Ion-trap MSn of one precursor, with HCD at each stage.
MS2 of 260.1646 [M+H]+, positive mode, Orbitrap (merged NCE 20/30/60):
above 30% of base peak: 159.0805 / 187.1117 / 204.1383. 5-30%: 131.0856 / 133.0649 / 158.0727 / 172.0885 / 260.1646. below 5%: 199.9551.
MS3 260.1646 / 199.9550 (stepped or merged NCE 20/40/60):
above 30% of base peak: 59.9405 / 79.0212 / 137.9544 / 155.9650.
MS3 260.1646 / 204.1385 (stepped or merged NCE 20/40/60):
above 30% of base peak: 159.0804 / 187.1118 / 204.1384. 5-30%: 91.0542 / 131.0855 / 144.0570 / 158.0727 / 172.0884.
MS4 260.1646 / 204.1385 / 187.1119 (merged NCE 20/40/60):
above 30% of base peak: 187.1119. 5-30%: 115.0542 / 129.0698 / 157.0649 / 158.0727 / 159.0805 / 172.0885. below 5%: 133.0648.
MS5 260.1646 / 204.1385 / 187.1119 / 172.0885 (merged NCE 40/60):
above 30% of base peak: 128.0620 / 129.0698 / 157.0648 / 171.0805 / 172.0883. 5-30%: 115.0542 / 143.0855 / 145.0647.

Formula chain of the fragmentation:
C16H22NO2+, minus C3H4O gives C13H18NO+, minus H3N gives C13H15O+, minus CH3 gives C12H12O+
Formula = C16H21NO2
Smiles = CCC(=O)NCCC1CCc2ccc3c(c21)CCO3
Name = Ramelteon
